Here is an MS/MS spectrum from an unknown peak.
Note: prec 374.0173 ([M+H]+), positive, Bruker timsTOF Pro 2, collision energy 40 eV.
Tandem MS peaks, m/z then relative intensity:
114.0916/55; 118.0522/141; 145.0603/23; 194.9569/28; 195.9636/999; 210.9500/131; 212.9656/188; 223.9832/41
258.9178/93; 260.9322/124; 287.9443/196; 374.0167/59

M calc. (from [M+H]+): 374.0173 - 1.0073 = 373.0100 Da
The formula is C13H16BrN3O3S (+1.2 ppm, RDBE 7).
The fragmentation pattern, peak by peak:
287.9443 C8H7BrN3O2S+, loss of C5H10O
260.9322 C7H6BrN2O2S+, loss of C6H11NO
258.9178 C7H4BrN2O2S+, loss of C6H13NO
195.9636 C7H5BrN2+, loss of C6H12NO3S
118.0522 C7H6N2+, loss of C6H11BrNO3S
114.0916 C6H12NO+, loss of C7H5BrN2O2S
Substructures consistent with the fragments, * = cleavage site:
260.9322 *S(=O)(=O)c1c[nH]c2ncc(Br)cc12
258.9178 *S(=O)(=O)c1c[nH]c2ncc(Br)cc12
195.9636 *c1c[nH]c2ncc(Br)cc12
118.0522 *c1cnc2[nH]cc(*)c2c1
Everything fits CCOC1(C)CN(S(=O)(=O)c2c[nH]c3ncc(Br)cc23)C1, a C13H16BrN3O3S molecule.
